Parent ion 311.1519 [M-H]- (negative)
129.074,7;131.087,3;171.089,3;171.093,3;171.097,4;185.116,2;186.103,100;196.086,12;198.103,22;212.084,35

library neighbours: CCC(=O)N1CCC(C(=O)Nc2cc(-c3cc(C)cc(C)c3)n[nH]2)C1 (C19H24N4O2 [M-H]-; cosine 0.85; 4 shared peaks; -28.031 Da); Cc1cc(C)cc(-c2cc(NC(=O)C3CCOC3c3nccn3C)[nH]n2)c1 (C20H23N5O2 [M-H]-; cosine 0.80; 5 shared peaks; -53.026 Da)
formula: C17H20N4O2
precursor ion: C17H19N4O2-
smiles: CC(=O)N1CC(C(=O)Nc2cc(-c3cc(C)cc(C)c3)n[nH]2)C1
instrument: Bruker timsTOF Pro 2
collision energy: 60 eV
ccs: 189.0
